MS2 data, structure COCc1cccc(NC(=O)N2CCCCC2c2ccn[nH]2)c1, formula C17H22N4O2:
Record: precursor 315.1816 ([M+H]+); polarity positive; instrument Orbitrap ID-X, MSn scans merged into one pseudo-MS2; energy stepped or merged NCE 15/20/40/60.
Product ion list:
strong (>30%): 135.092 [C8H11N2+] 152.118 [C8H14N3+]
medium (5-30%): 70.065 [C4H8N+] 80.049 [C5H6N+] 81.045 [C4H5N2+] 107.060 [C6H7N2+] 178.097 [C9H12N3O+]
weak (<5%): 53.039 [C4H5+] 67.054 [C5H7+] 69.045 [C3H5N2+] 83.060 [C4H7N2+] 84.081 [C5H10N+] 99.055 [C4H7N2O+] 108.081 [C7H10N+] 133.076 [C8H9N2+] 161.071 [C9H9N2O+]
